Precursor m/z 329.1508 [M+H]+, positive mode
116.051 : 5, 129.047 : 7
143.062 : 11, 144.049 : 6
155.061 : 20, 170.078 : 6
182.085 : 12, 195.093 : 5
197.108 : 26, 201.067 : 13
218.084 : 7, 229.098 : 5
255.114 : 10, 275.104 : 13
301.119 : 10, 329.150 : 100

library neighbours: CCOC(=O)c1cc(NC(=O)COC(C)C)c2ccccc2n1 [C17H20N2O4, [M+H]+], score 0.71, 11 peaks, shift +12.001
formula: C18H20N2O4
fragments: 275.104 C14H15N2O4+; 197.108 C13H13N2+; 155.061 C10H7N2+
smiles: CCOC(=O)c1cc(NC(=O)COCC2CC2)c2ccccc2n1
instrument: Bruker timsTOF Pro 2
collision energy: 20/40/60 eV combined
ccs: 181.1
